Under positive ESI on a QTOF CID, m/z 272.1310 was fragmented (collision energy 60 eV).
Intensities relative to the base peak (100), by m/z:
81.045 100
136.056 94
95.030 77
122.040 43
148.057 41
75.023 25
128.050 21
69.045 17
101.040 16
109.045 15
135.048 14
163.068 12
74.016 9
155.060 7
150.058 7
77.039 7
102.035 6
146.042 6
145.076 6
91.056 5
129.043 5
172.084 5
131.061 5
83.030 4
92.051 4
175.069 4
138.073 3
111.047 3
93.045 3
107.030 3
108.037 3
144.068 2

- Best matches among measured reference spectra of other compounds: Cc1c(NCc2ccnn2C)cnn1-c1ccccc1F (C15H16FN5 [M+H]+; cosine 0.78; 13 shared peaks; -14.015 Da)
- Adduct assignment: [M+H]+
- Composition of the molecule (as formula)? C14H14FN5
- Unsaturation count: 10
- Please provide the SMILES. Cc1c(NCc2ncc[nH]2)cnn1-c1ccccc1F
